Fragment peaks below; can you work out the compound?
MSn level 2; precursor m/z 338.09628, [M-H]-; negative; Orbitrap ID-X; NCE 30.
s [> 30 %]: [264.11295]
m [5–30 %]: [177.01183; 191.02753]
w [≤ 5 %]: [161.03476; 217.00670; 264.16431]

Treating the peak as [M-H]- leaves a neutral of 338.09628 + 1.0073 = 339.1036 Da.
With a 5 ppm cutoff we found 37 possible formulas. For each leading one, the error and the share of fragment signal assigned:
C18H17N3O2S -1.7 ppm, 99%
C9H19FN7O2PS -2.1 ppm, 99%
C13H17F4N3OS +2.1 ppm, 94%
Fragment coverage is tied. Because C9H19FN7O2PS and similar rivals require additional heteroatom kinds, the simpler C18H17N3O2S is chosen (-1.7 ppm; RDBE 12).
Working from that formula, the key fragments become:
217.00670 C10H5N2O2S-, loss of C8H11N
191.02753 C9H7N2OS-, loss of C9H9NO
177.01183 C8H5N2OS-, loss of C10H11NO
Annotation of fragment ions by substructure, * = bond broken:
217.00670 *C(=O)CSc1nc(=O)c2ccccc2[nH]1
191.02753 *CSc1nc(=O)c2ccccc2[nH]1
177.01183 *Sc1nc(=O)c2ccccc2[nH]1
The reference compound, Cc1cccc(C)c1NC(=O)CSc1nc(=O)c2ccccc2[nH]1, has the formula C18H17N3O2S.
